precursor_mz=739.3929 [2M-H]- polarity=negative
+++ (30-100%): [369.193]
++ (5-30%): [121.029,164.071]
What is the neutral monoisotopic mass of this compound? 370.2005. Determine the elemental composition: C20H26N4O3. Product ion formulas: 369.193 C20H25N4O3-, 164.071 C9H10NO2-, 121.029 C7H5O2-. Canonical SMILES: c12ccc(O)cc1OCCN(C(=O)Nc1cn(C)nc1C1CCCCC1)C2. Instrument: Bruker timsTOF Pro 2. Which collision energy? 40 eV. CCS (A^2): 276.8.
